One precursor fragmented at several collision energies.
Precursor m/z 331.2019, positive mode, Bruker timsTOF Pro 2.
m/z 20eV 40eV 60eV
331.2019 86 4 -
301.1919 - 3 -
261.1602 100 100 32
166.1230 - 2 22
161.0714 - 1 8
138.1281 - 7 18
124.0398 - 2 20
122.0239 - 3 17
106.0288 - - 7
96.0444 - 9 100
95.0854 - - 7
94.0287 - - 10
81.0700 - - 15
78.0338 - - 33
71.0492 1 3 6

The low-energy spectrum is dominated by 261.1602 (C15H21N2O2+), the high-energy spectrum by 96.0444 (C5H6NO+).
Adduct	[M+H]+
Fragments	261.1602 C15H21N2O2+, 166.1230 C10H16NO+, 138.1281 C9H16N+, 124.0398 C6H6NO2+, 122.0239 C6H4NO2+, 96.0444 C5H6NO+, 81.0700 C6H9+, 78.0338 C5H4N+
Formula	C19H26N2O3
Smiles	O=C(c1ccnc(OC2CCOC2)c1)N1CCC2(CCCC2)CC1
